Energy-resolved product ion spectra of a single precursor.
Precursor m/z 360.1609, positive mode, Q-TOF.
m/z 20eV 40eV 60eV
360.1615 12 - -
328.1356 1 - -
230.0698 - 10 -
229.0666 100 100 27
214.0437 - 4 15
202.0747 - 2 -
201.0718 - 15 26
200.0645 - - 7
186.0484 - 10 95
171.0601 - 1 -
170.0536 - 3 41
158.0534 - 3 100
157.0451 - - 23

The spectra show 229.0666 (C14H10FO2+) as the strongest signal at low energy, with 158.0534 (C11H7F+) taking its place at high energy.
Give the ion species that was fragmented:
[M+H]+
Interpreted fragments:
229.0666 C14H10FO2+; 214.0437 C13H7FO2+; 201.0718 C13H10FO+; 186.0484 C12H7FO+; 170.0536 C12H7F+; 158.0534 C11H7F+; 157.0451 C11H6F+
What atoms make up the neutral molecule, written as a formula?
C20H22FNO4
What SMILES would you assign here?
COCC1CN(C(=O)c2ccc(-c3ccc(OC)cc3)cc2F)CCO1
